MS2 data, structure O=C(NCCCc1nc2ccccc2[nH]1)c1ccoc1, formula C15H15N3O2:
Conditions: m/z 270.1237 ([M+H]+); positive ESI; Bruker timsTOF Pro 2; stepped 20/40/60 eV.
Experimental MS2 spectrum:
ProductMz:
92.0500 95.0133 119.0607 131.0608 157.0765 159.0921 252.1135 270.1243
I(rel):
53 626 43 132 29 1000 71 919
annotation:
[C6H6N+] [C5H3O2+] [C7H7N2+] [C8H7N2+] [C10H9N2+] [C10H11N2+] [C15H14N3O+] [C15H16N3O2+]
CCS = 163.2
